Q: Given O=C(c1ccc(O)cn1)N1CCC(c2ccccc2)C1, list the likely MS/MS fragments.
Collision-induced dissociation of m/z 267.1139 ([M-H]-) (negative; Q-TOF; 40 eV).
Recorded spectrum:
93.023 | 100% C5H3NO-
94.031 | 54% C5H4NO-
107.038 | 7% C6H5NO-
119.025 | 13% C6H3N2O-
121.017 | 28% C6H3NO2-
122.025 | 4% C6H4NO2-
133.041 | 17% C7H5N2O-
135.032 | 3% C7H5NO2-
136.041 | 4% C7H6NO2-
137.036 | 13% C6H5N2O2-
148.028 | 14% C7H4N2O2-
149.036 | 10% C7H5N2O2-
150.043 | 6% C7H6N2O2-
163.051 | 17% C8H7N2O2-
267.115 | 63% C16H15N2O2-
CCS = 171.1
